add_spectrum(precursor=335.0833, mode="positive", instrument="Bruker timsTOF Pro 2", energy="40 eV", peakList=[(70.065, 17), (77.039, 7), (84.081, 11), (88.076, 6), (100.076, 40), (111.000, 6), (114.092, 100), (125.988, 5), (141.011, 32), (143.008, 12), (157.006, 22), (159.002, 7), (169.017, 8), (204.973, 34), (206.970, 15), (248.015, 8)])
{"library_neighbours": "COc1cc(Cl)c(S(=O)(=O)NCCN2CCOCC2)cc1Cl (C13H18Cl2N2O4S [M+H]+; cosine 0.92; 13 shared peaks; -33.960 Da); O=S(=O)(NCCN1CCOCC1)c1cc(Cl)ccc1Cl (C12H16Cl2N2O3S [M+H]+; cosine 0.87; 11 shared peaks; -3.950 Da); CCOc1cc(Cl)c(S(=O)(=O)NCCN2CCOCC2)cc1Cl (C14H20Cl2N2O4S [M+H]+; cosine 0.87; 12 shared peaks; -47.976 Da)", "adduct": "[M+H]+", "neutral_mass": "334.0754", "formula": "C13H19ClN2O4S", "groups": "methoxy, tertiary amine, sulfonamide, benzene ring, morpholine, aryl chloride", "smiles": "COc1cc(S(=O)(=O)NCCN2CCOCC2)ccc1Cl", "name": "4-chloro-3-methoxy-N-[2-(morpholin-4-yl)ethyl]benzene-1-sulfonamide"}
